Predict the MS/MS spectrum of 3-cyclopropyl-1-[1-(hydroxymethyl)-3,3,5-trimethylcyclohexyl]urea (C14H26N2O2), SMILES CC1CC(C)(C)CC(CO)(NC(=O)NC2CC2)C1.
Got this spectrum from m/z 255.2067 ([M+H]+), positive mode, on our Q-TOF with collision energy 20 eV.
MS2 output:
81.070; 0.09 <C6H9+>,
95.086; 0.11 <C7H11+>,
101.071; 1.00 <C4H9N2O+>,
137.133; 0.74 <C10H17+>,
172.170; 0.34 <C10H22NO+>,
255.207; 0.38 <C14H27N2O2+>
